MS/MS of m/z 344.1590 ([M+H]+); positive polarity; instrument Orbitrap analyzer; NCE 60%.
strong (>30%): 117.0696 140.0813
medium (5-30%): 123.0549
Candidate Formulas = C12H22N7O3P (-1.3 ppm), C16H20F3N3O2 (+2.8 ppm), C18H21N3O4 (-4.3 ppm); 26 CHNOPSFCl formulas within 5 ppm
Formula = C18H21N3O4
Fragments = 140.0813 C6H10N3O+; 123.0549 C6H7N2O+; 117.0696 C9H9+
Rdbe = 10
Smiles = COC(=O)C(Cc1c[nH]n(C)c1=O)NC(=O)C1Cc2ccccc2C1
